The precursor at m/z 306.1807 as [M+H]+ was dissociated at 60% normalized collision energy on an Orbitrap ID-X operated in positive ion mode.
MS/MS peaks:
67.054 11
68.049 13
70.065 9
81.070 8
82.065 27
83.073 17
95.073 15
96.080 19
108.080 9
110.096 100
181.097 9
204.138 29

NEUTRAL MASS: 305.1739
PRECURSOR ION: C16H24N3O3+
FRAGMENTS: 204.138 C13H18NO+, 110.096 C7H12N+, 96.080 C6H10N+, 95.073 C6H9N+, 83.073 C5H9N+, 82.065 C5H8N+, 68.049 C4H6N+, 67.054 C5H7+
FORMULA: C16H23N3O3
RDBE: 7
GROUPS: amide; imide; tertiary amine; urea; benzene ring; piperidine
SMILES: c1(OCC2CCN(CC(=O)NC(=O)NC)CC2)ccccc1
